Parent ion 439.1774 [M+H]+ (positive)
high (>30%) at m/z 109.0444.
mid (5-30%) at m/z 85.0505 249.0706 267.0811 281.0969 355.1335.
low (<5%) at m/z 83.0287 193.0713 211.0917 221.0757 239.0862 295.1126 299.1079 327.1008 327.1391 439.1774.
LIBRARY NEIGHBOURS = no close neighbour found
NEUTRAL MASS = 438.1703
FORMULA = C23H23FN4O4
PRECURSOR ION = C23H24FN4O4+
DIAGNOSTIC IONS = 109.0444 = fluorobenzyl
GROUPS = ester, methoxy, benzene ring, aryl fluoride
SMILES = c1cccc(COc2ccc(C3C(C(=O)OC)=C(C)Nc4ncnn43)cc2OCC)c1F
INSTRUMENT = Orbitrap ID-X
COLLISION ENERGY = NCE 20/30/60 merged
